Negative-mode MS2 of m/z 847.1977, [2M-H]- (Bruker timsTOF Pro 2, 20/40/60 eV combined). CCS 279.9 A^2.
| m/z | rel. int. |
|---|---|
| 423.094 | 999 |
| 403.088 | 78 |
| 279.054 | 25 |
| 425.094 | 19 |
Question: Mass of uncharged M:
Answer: 424.1017
Question: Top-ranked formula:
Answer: C18H18F2N4O4S
Question: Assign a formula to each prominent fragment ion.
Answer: 423.094 C18H17F2N4O4S-
Question: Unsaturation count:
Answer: 11
